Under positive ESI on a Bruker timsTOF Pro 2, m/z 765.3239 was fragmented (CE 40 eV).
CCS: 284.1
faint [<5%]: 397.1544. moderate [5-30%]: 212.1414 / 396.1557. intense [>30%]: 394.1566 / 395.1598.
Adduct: [2M+Na]+
Neutral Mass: 371.1667
Formula: C20H25N3O2S
Smiles: Cc1cccc(C2CCCCCN2C(=O)Nc2nc3c(s2)COCC3)c1
